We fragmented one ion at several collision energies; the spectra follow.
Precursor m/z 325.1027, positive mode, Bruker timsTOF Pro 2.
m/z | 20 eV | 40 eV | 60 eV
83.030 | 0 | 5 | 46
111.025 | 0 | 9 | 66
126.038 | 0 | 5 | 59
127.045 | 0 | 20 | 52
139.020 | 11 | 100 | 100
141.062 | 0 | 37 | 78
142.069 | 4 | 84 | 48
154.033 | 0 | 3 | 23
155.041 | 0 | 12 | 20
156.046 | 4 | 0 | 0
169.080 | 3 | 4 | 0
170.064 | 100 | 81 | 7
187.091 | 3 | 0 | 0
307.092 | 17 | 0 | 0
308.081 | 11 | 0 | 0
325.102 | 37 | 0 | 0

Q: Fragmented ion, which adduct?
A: [M+H]+
Q: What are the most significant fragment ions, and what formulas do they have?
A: 307.092 C15H16FN2O2S+; 139.020 C7H4FO2+; 127.045 C6H9NS+; 111.025 C6H4FO+; 83.030 C5H4F+
Q: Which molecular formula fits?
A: C15H17FN2O3S
Q: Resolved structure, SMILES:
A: CC(C)c1nc(C(CO)NC(=O)c2ccc(O)c(F)c2)cs1
Q: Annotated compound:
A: 3-fluoro-4-hydroxy-N-{2-hydroxy-1-[2-(propan-2-yl)-1,3-thiazol-4-yl]ethyl}benzamide
